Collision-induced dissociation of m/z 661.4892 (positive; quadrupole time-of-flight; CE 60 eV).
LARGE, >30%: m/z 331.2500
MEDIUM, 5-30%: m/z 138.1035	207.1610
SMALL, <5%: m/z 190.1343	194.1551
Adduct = [2M+H]+
Neutral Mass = 330.2420
Precursor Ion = C38H61N8O2+
Fragments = 331.2500 C19H31N4O+, 207.1610 C11H19N4+, 138.1035 C7H12N3+
Formula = C19H30N4O
Rdbe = 7
Groups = amide, pyrrolidine
Smiles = CC(C)(CC(=O)N1CCCC1c1nnc2n1CCCCC2)C1CC1
